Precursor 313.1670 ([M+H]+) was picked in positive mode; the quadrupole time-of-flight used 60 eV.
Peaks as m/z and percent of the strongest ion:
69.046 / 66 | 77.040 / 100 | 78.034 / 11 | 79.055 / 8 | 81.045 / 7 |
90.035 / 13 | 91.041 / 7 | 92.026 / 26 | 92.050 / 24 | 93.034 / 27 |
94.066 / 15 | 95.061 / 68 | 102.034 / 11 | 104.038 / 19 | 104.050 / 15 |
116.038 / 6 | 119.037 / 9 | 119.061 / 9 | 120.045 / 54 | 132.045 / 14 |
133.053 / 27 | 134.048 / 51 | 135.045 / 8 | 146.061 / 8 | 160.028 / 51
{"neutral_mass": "312.1586", "precursor_ion": "C17H21N4O2+", "fragments": "160.028 C8H4N2O2+, 134.048 C7H6N2O+, 133.053 C6H5N4+, 120.045 C7H6NO+, 95.061 C5H7N2+, 93.034 C6H5O+, 77.040 C6H5+, 69.046 C3H5N2+", "diagnostic_ions": "77.040 = phenyl", "formula": "C17H20N4O2", "rdbe": "10", "groups": "methoxy; benzene ring; imidazole", "smiles": "COc1ccccc1-c1noc(C(CC(C)C)n2ccnc2)n1"}
